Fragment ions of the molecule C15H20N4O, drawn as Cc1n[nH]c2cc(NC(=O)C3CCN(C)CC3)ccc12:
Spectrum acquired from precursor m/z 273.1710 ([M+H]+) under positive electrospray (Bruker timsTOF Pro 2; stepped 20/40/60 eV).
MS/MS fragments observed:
strong (>30%): 273.171 126.092
medium (5-30%): 146.073 108.081 98.097 93.058
weak (<5%): 98.061 70.065
CCS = 171.7
